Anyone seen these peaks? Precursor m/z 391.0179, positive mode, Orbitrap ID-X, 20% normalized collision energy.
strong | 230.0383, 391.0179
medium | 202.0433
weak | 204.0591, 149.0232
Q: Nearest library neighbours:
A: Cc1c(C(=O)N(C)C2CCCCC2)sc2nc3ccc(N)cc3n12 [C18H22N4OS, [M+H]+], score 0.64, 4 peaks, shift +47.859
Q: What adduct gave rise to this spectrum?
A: [M+H]+
Q: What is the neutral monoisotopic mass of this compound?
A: 390.0109
Q: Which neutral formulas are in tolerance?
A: C19H9ClF2O5 (-0.1 ppm), C17H12Cl2N4OS (-0.7 ppm), C20H7FN2O4S (-1.1 ppm); 118 CHNOPSFCl formulas within 5 ppm
Q: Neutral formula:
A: C17H12Cl2N4OS
Q: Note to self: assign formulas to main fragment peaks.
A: 230.0383 C11H8N3OS+; 204.0591 C10H10N3S+; 202.0433 C10H8N3S+
Q: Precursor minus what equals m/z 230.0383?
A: C6H5Cl2N
Q: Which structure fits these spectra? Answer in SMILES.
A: O=C(CSc1ccc(-c2cccnc2)nn1)Nc1cc(Cl)ccc1Cl
